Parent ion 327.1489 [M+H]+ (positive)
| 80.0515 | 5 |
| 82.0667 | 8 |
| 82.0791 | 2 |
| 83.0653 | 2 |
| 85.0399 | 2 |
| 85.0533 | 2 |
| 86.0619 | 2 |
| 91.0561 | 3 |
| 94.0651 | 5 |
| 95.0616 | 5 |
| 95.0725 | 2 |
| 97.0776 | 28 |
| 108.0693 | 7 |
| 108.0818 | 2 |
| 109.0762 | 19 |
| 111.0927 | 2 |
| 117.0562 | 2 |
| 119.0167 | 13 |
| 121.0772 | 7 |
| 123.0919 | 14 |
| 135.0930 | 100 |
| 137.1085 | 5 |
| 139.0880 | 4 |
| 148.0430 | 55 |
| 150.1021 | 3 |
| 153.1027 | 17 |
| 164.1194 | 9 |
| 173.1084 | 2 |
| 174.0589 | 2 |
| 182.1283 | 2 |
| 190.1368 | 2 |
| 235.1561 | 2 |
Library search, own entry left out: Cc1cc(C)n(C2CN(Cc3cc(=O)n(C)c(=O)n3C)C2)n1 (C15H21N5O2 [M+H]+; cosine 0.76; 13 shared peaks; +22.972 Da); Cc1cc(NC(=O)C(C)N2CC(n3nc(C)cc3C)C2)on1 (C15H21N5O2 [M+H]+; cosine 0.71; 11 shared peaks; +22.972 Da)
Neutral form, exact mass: 326.1413
Molecular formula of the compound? C14H22N4O3S
Determine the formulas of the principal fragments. 153.1027 C8H13N2O+; 148.0430 C5H10NO2S+; 135.0930 C8H11N2+; 109.0762 C6H9N2+; 97.0776 C5H9N2+
Proposed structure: Cc1cc(C)n(C2CN(CC(=O)NC3CCS(=O)(=O)C3)C2)n1
Identify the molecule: 2-[3-(3,5-dimethyl-1H-pyrazol-1-yl)azetidin-1-yl]-N-(1,1-dioxo-1lambda6-thiolan-3-yl)acetamide
Instrument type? Bruker timsTOF Pro 2
Which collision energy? 60 eV
Collision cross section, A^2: 254.3
